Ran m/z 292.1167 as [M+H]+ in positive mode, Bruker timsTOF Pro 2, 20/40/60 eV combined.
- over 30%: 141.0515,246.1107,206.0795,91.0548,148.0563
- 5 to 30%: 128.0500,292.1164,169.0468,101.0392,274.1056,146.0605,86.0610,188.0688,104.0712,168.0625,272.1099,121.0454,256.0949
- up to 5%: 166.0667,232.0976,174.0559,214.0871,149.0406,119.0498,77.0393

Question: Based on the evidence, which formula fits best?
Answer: C13H16F3NO3
Question: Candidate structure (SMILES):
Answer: CC(C)(O)C(=O)NC(CO)c1ccccc1C(F)(F)F
